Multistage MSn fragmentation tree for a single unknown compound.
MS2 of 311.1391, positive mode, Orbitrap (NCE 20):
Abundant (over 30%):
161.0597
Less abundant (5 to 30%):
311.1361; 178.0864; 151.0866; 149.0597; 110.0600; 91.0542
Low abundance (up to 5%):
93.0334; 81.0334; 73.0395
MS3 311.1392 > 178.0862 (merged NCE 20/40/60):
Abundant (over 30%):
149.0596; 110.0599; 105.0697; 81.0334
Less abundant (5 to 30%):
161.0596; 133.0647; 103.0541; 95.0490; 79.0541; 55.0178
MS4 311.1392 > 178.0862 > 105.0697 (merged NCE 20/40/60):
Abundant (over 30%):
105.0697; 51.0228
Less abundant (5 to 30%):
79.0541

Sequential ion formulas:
C18H19N2O3+ -(C8H7NO)-> C10H12NO2+ -(C2H3NO2)-> C8H9+
1. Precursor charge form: [M+H]+
2. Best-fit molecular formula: C18H18N2O3
3. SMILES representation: O=C(NCc1ccccc1)NCC(c1ccco1)c1ccco1
